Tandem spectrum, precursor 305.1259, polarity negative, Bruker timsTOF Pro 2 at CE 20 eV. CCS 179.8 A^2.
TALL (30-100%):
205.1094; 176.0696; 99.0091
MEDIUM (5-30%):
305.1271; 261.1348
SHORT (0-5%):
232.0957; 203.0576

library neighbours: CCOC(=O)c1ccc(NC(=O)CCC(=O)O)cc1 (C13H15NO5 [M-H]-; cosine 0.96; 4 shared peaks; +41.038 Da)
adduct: [M-H]-
candidate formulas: C14H24ClFN2S (-0.3 ppm), C14H18N4O4 (+1.2 ppm), C13H22O8 (+5.6 ppm); 29 CHNOPSFCl formulas within 10 ppm
formula: C14H18N4O4
fragments: 261.1348 C13H17N4O2-, 205.1094 C10H13N4O-, 99.0091 C4H3O3-
neutral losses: CO2 (carbon dioxide) to 261.1348
smiles: CCn1c(=O)n(CC)c2ccc(NC(=O)CCC(=O)O)nc21
name: 3-({1,3-diethyl-2-oxo-1H,2H,3H-imidazo[4,5-b]pyridin-5-yl}carbamoyl)propanoic acid
